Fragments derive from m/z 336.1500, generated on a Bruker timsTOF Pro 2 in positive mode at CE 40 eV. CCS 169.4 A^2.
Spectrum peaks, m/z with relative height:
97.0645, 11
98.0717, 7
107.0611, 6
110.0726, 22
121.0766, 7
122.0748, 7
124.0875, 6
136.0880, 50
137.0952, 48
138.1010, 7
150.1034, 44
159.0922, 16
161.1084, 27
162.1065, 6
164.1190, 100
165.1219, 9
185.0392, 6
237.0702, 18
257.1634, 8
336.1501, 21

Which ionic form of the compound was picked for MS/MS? [M+H]+. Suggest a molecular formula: C15H21N5O2S. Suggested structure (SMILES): Cn1cnnc1CC1CCN(c2ccc(S(C)(=O)=O)cn2)CC1.
